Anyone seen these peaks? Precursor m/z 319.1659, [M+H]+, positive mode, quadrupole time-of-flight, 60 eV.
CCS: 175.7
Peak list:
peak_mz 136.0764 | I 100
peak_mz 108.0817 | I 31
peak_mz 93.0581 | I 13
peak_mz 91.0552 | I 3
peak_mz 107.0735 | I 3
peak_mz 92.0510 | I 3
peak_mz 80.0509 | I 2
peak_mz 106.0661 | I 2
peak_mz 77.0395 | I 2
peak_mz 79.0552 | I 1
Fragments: 136.0764 C8H10NO+; 108.0817 C7H10N+; 93.0581 C6H7N+; 91.0552 C7H7+
Formula: C17H22N2O4
Groups: carboxylic acid, amide, pyridine
Smiles: Cc1cc(C)c(CC(=O)NC2CC3CC(C(=O)O)CC32)c(=O)[nH]1
